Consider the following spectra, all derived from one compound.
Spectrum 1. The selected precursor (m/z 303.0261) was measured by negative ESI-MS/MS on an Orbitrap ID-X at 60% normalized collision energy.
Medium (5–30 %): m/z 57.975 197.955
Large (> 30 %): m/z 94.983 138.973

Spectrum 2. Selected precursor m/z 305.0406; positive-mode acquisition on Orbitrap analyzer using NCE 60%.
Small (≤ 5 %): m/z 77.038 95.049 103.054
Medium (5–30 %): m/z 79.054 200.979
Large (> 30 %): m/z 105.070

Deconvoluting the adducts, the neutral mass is 304.0334 from 303.0261 as [M-H]-; 304.0333 from 305.0406 as [M+H]+.
- Formula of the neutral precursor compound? C14H12N2O2S2
- Determine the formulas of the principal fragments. from the [M+H]+ precursor, 200.979 C6H5N2O2S2+; 105.070 C8H9+; 103.054 C8H7+; 79.054 C6H7+
- Which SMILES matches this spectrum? c12sc(SCc3ccc(C)cc3)nc1[nH]c(O)cc2=O
